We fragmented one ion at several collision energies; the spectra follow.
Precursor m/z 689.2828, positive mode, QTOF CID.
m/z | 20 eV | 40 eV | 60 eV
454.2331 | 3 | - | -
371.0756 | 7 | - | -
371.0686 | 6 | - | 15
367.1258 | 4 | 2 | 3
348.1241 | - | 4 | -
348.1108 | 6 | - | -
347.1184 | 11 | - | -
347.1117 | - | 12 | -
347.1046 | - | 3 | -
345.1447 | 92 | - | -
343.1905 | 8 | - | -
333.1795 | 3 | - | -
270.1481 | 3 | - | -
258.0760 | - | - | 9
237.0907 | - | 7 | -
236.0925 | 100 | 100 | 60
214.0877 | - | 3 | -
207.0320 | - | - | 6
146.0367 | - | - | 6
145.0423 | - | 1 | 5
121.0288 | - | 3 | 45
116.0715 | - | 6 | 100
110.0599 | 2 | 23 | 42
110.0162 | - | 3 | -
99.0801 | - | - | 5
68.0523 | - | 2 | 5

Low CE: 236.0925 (C12H14NO4+) most intense. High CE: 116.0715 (C5H10NO2+) most intense.
Question: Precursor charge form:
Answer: [2M+H]+
Question: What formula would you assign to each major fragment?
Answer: 345.1447 C18H21N2O5+, 236.0925 C12H14NO4+, 121.0288 C7H5O2+, 116.0715 C5H10NO2+, 110.0599 C6H8NO+
Question: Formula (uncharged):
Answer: C18H20N2O5
Question: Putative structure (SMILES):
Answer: Cc1noc(C)c1COc1ccccc1C(=O)N1CCC(C(=O)O)C1
